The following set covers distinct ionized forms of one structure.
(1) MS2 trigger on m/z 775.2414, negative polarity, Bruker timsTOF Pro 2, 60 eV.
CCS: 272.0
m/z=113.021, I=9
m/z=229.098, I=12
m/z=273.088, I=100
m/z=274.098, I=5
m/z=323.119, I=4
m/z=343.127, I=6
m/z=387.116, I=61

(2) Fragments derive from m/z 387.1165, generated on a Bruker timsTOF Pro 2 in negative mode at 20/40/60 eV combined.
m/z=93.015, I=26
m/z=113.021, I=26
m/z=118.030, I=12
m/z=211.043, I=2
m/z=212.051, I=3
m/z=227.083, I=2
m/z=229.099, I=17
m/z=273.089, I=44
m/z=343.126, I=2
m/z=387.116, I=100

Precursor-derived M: 388.1243 from 775.2414 as [2M-H]-; 388.1238 from 387.1165 as [M-H]-.
{"formula": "C20H18F2N2O4", "fragments": "from the [M-H]- precursor, 273.089 C14H13N2O4-, 229.099 C13H13N2O2-, 113.021 C6H3F2-, 93.015 C6H2F-", "smiles": "O=C(Nc1ccc(C(=O)N2CCC(C(=O)O)CC2)cc1)c1cc(F)ccc1F"}
